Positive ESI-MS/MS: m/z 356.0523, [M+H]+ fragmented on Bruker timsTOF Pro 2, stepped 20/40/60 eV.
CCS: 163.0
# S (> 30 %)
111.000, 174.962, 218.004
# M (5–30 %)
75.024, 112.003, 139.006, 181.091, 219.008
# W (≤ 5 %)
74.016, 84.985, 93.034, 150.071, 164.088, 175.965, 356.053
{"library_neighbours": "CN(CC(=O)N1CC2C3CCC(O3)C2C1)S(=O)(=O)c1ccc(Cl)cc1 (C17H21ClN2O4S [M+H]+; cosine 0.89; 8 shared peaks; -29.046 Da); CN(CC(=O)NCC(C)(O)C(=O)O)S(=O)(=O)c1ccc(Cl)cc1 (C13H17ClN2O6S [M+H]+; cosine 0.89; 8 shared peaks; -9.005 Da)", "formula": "C16H15ClFNO3S", "smiles": "O=S(=O)(c1ccccc1Cl)N1CCOCC1c1cccc(F)c1"}
